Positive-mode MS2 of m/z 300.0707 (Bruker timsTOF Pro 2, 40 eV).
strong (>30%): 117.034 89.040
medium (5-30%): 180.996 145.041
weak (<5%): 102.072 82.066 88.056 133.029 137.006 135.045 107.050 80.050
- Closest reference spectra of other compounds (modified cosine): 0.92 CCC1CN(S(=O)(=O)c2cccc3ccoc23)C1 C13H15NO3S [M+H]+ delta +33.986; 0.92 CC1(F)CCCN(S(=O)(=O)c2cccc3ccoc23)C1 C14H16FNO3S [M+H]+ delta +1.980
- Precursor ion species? [M+H]+
- Candidate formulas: C13H14FNO4S (+2.2 ppm), C11H11F2N5OS (-6.1 ppm), C10H14N5O2PS (+9.5 ppm), C13H11F2NO5 (+9.7 ppm); 46 CHNOPSFCl formulas within 10 ppm
- Molecular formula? C13H14FNO4S
- Output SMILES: O=S(=O)(c1cccc2ccoc12)N1CC(F)CC1CO
